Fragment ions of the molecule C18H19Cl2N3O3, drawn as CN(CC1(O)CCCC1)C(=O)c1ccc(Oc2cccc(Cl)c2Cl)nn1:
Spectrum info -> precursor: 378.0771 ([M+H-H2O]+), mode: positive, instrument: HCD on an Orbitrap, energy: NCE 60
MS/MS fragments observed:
m/z (Th) = 280.003; 182.976; 176.002; 172.966; 162.971; 160.955; 132.960; 81.069; 79.054; 66.033; 58.028; 53.038
height = 25; 66; 11; 35; 15; 59; 73; 100; 61; 26; 15; 9
